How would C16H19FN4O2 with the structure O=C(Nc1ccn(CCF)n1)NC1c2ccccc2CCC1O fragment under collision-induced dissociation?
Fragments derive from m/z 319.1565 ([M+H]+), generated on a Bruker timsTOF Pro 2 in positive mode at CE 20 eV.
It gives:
129.070:7, 147.081:14, 156.057:40 [C6H7FN3O+], 173.084:100 [C6H10FN4O+]
